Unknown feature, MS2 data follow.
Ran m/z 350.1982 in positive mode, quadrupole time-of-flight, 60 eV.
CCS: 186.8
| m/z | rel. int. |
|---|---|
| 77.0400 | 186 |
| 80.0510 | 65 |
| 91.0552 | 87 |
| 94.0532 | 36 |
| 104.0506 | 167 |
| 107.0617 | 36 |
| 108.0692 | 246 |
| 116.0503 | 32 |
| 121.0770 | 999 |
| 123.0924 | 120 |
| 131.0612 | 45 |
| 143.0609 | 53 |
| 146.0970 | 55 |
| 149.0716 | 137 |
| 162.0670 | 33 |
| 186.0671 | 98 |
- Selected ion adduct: [M+H]+
- What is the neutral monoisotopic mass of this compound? 349.1903
- Determine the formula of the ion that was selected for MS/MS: C20H24N5O+
- Fragment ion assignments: 149.0716 C8H9N2O+; 121.0770 C7H9N2+; 108.0692 C6H8N2+; 104.0506 C7H6N+; 77.0400 C6H5+
- Identify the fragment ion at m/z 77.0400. C6H5+
- Which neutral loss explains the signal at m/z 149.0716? C12H15N3
- Which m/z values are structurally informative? 77.0400 = phenyl
- what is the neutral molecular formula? C20H23N5O
- Rings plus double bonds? 12
- Can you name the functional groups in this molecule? amide; benzene ring; pyrazole
- Proposed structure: CCc1nnc(C)cc1C(=O)Nc1cnn(-c2ccccc2)c1C(C)C
